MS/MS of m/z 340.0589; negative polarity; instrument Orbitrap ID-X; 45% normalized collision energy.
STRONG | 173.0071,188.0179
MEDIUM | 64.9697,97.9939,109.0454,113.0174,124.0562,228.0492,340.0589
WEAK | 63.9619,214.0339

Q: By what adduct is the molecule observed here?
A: [M-H]-
Q: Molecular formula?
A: C14H16FN3O2S2
Q: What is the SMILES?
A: Cc1cc(S(=O)(=O)NC2CCN(c3nccs3)C2)ccc1F
